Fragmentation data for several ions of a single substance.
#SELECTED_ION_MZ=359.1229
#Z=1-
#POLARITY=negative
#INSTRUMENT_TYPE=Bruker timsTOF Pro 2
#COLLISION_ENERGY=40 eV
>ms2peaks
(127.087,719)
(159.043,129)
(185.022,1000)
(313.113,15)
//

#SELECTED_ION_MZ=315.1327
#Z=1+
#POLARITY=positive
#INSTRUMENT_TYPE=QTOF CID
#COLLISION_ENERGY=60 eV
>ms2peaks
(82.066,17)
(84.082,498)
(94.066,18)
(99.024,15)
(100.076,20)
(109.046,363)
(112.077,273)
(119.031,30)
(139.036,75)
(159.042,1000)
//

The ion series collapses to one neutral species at 314.1247 from 359.1229 as [M+HCOO]-; 314.1254 from 315.1327 as [M+H]+.
{"formula": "C15H17F3N2O2", "fragments": "from the [M+H]+ precursor, 159.042 C8H6F3+, 112.077 C6H10NO+, 84.082 C5H10N+", "smiles": "NC(=O)C1CCCN(C(=O)Cc2cccc(C(F)(F)F)c2)C1"}
